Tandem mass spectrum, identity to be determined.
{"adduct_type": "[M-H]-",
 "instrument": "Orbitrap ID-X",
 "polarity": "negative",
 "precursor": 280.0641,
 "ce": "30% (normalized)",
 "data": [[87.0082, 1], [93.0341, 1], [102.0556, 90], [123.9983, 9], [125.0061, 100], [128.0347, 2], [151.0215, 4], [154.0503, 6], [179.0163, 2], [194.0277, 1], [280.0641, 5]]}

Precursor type [M-H]-; M(neutral) = 280.0641 + 1.0073 = 281.0714 Da.
Searched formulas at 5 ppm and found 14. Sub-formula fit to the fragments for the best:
C8H16ClN5O2S +0.2 ppm, 95%
C7H16N5O3PS +0.8 ppm, 98%
C13H15NO4S -2.9 ppm, 100%
Looks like C13H15NO4S is the answer: fragments fit, -2.9 ppm, RDBE 7.
Sub-formulas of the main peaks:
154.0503 C7H8NO3-, loss of C6H6OS
151.0215 C8H7OS-, loss of C5H7NO3
125.0061 C6H5OS-, loss of C7H9NO3
123.9983 C6H4OS-, loss of C7H10NO3
102.0556 C4H8NO2-, loss of C9H6O2S
Putative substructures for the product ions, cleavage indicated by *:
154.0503 *CC(*)C(=O)NC(C)(C)C(=O)O
151.0215 *C1CSc2ccccc2O1
125.0061 *Oc1ccccc1S*
123.9983 *Oc1ccccc1S*
Structure: CC(C)(NC(=O)C1CSc2ccccc2O1)C(=O)O (C13H15NO4S).
